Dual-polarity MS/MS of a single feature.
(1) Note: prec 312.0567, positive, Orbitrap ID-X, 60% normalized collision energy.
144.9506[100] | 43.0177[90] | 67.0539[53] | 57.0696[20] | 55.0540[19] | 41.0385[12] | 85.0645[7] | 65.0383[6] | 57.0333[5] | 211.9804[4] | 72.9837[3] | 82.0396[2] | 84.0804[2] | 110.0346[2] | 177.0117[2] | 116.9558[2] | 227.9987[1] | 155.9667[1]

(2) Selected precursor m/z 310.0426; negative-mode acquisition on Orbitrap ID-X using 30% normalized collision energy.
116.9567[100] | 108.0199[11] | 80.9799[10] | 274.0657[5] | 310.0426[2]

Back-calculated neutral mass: 311.0494 from 312.0567 as [M+H]+, 311.0499 from 310.0426 as [M-H]-.
Q: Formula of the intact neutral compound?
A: C13H14ClN3O2S
Q: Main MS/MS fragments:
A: from the [M+H]+ precursor, 144.9506 C5H2ClOS+; 67.0539 C5H7+; 57.0696 C4H9+; 55.0540 C4H7+; 43.0177 C2H3O+
Q: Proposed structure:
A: O=C(Nc1cnn(CC2CCCO2)c1)c1ccc(Cl)s1
